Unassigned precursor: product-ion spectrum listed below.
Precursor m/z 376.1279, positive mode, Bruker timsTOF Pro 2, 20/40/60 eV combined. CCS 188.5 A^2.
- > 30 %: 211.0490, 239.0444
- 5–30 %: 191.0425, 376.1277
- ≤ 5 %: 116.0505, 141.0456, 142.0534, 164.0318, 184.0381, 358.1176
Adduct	[M+H]+
Formula	C19H16F3N3O2
Smiles	COc1ccc(C)cc1NC(=O)c1cccc(-n2ccc(C(F)(F)F)n2)c1
Name	N-(2-methoxy-5-methylphenyl)-3-[3-(trifluoromethyl)-1H-pyrazol-1-yl]benzamide
